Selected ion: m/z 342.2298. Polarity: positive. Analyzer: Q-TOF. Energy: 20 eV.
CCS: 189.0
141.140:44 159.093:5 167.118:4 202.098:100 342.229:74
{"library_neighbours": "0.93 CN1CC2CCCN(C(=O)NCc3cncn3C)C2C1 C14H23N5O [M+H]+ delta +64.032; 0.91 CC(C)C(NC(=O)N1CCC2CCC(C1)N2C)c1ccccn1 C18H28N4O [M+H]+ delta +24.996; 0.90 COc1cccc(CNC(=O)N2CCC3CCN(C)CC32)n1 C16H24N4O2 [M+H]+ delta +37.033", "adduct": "[M+H]+", "neutral_mass": "341.2216", "formula": "C19H27N5O", "precursor_ion": "C19H28N5O+", "fragments": "202.098 C11H12N3O+; 159.093 C10H11N2+; 141.140 C8H17N2+", "smiles": "CN1CCC2(CCN(C(=O)NCCc3nn(C)c4ccccc34)C2)C1"}
